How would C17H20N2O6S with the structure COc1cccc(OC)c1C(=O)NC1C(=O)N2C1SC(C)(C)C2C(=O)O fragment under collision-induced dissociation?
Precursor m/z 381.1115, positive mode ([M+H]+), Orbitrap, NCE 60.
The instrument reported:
m/z	165.055	168.042	150.031	122.036	163.063	167.070	137.060	190.074
Int.	100	15	14	8	5	3	3	2
